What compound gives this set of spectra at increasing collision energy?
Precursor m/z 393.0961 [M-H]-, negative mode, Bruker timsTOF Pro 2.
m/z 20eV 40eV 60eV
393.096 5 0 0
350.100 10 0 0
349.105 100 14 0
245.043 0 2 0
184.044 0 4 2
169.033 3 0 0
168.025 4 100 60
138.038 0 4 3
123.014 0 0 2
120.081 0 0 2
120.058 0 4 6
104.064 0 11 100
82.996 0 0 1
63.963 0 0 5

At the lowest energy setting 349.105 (C17H21N2O2S2-) is the base peak; at the highest, 104.064 (C8H8-) is.
1. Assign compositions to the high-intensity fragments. 349.105 C17H21N2O2S2-; 168.025 C8H8O2S-; 104.064 C8H8-
2. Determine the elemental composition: C18H22N2O4S2
3. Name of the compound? 4-{[4-(3,4-dimethylbenzenesulfonyl)piperazin-1-yl]methyl}thiophene-2-carboxylic acid
4. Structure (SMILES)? Cc1ccc(S(=O)(=O)N2CCN(Cc3csc(C(=O)O)c3)CC2)cc1C
